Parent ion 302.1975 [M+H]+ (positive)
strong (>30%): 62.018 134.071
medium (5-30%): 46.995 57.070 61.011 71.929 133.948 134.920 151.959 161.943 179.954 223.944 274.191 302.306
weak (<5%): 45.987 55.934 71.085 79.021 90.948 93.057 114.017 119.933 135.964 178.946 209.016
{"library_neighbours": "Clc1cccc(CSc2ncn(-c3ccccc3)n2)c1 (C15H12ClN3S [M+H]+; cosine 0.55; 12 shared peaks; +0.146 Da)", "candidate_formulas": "C16H23N5O (-0.1 ppm), C13H24FN5O2 (-3.9 ppm), C15H27NO5 (+4.3 ppm); 6 CHNOPSFCl formulas within 5 ppm", "formula": "C16H23N5O", "instrument": "Orbitrap ID-X", "collision_energy": "30% (normalized)"}
